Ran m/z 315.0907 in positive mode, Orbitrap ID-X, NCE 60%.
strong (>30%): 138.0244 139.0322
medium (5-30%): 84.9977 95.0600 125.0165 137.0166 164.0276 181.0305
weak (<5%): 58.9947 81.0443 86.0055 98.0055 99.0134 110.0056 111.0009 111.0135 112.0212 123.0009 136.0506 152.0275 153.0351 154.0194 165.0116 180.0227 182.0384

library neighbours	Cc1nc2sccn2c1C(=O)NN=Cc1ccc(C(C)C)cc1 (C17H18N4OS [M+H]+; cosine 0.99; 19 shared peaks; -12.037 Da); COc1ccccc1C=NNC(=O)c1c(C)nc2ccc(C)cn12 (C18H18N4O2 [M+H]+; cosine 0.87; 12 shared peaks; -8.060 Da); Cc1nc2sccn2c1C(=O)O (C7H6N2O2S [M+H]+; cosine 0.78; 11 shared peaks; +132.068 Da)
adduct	[M+H]+
neutral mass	314.0837
candidate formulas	C15H14N4O2S (-1.0 ppm), C15H11F5N2 (-2.6 ppm), C9H17Cl2FN6O (+3.0 ppm), C8H17ClFN6O2P (+3.5 ppm); 30 CHNOPSFCl formulas within 5 ppm
formula	C15H14N4O2S
groups	amide; methoxy; benzene ring; imidazole; thiazole
smiles	COc1cccc(C=NNC(=O)c2c(C)nc3sccn23)c1
